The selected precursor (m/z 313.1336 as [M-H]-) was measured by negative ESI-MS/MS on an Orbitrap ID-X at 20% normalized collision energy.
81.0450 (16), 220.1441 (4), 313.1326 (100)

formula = C13H22N4O3S
precursor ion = C13H21N4O3S-
smiles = C1CN(C2(CNS(=O)(=O)c3cnn(C)c3)CCC2)CCO1
